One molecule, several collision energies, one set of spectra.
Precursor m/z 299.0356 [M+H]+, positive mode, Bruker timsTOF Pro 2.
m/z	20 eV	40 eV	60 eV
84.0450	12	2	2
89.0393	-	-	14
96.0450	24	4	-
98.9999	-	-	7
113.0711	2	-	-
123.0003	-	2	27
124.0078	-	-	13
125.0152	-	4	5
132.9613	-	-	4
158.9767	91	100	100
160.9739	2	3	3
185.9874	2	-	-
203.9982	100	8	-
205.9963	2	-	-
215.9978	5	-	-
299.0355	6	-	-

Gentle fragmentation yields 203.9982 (C8H8Cl2NO+) as the main ion, while stronger fragmentation makes 158.9767 (C7H5Cl2+) the main ion.
Question: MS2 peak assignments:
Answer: 203.9982 C8H8Cl2NO+; 158.9767 C7H5Cl2+; 124.0078 C7H5Cl+; 123.0003 C7H4Cl+; 96.0450 C5H6NO+; 89.0393 C7H5+; 84.0450 C4H6NO+
Question: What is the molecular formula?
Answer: C13H12Cl2N2O2
Question: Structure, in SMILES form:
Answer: C(NC(=O)Cc1c(Cl)cccc1Cl)c1cnoc1C
